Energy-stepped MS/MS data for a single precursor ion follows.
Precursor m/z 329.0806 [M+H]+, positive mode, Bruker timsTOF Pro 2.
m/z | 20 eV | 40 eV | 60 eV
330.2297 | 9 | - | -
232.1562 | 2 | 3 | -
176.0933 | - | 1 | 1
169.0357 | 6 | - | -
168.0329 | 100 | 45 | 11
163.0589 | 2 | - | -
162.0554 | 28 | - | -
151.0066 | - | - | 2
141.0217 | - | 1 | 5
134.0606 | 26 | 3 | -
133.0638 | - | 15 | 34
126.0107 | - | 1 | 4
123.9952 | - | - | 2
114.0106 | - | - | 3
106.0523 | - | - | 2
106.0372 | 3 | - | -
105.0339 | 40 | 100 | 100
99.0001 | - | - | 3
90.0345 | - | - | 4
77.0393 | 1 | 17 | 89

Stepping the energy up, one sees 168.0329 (C7H7ClN3+) lose its lead to 105.0339 (C7H5O+).
FRAGMENTS	168.0329 C7H7ClN3+; 162.0554 C9H8NO2+; 134.0606 C8H8NO+; 105.0339 C7H5O+; 77.0393 C6H5+
FORMULA	C16H13ClN4O2
SMILES	O=C(CNC(=O)c1ccccc1)Nc1n[nH]c2c(Cl)cccc12
